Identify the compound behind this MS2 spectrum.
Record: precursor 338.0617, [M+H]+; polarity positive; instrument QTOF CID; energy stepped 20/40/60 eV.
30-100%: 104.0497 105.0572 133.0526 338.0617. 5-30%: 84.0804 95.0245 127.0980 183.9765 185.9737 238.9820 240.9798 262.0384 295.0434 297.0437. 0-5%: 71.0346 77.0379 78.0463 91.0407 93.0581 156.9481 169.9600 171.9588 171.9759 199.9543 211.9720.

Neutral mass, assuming [M+H]+: 338.0617 - 1.0073 = 337.0544 Da.
Elemental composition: C13H16BrN5O, +1.8 ppm, RDBE 8.
Formulas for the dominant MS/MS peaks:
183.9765 C7H7BrN+, loss of C6H10N4O
133.0526 C6H5N4+, loss of C7H12BrNO
127.0980 C5H11N4+, loss of C8H6BrNO
105.0572 C7H7N+, loss of C6H10BrN4O
104.0497 C7H6N+, loss of C6H11BrN4O
Bond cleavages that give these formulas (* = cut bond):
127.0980 *n1nnnc1C(C)(C)C
Result: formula C13H16BrN5O, SMILES CC(C)(C)c1nnnn1CC(=O)Nc1ccc(Br)cc1
